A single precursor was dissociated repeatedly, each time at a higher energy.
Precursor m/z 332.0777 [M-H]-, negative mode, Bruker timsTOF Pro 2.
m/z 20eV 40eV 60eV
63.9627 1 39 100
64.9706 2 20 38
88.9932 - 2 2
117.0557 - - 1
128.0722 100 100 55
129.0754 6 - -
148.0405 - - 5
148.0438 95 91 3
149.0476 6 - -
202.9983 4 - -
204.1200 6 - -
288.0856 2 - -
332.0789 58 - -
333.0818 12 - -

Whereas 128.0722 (C6H10NO2-) is the most intense fragment under gentle conditions, 63.9627 (O2S-) prevails under harsh ones.
Formula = C14H17F2NO4S
Smiles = O=C(O)C1CCCN(S(=O)(=O)CCc2c(F)cccc2F)C1
